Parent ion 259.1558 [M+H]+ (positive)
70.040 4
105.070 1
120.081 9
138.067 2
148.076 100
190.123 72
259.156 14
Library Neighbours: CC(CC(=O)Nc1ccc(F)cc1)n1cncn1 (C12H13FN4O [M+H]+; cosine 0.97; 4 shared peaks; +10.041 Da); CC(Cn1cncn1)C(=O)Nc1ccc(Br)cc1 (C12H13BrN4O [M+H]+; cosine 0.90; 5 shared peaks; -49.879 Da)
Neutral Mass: 258.1481
Formula: C14H18N4O
Precursor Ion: C14H19N4O+
Fragments: 190.123 C12H16NO+, 148.076 C9H10NO+, 120.081 C8H10N+, 70.040 C2H4N3+
Smiles: c1cc(NC(=O)CC(C)n2cncn2)c(C)cc1C
Instrument: Bruker timsTOF Pro 2
Collision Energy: 20 eV
Ccs: 167.2
